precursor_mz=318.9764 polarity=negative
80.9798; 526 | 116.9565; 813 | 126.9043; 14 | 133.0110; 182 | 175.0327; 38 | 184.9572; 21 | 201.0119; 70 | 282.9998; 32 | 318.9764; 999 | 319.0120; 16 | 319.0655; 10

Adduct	[M-H]-
Formula	C14H9ClN2OS2
Fragments	282.9998 C14H7N2OS2-; 116.9565 C4H2ClS-; 80.9798 C4HS-
Neutral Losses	ClH (hydrogen chloride) to 282.9998
Smiles	O=C(Nc1nc(-c2ccccc2)cs1)c1ccc(Cl)s1
Instrument	Orbitrap ID-X
Collision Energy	stepped or merged NCE 20/45/60
